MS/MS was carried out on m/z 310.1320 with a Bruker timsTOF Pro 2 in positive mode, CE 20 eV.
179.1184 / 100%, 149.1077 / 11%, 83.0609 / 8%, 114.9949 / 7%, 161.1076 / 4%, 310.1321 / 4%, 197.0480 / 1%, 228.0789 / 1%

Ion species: [M+H]+
Top-ranked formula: C15H20ClN3O2
Precursor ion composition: C15H21ClN3O2+
Note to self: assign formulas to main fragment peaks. 179.1184 C10H15N2O+, 161.1076 C10H13N2+, 149.1077 C9H13N2+, 114.9949 C5H4ClO+, 83.0609 C4H7N2+
What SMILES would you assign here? Cn1ccnc1C(NCc1ccc(Cl)o1)C1CCOCC1
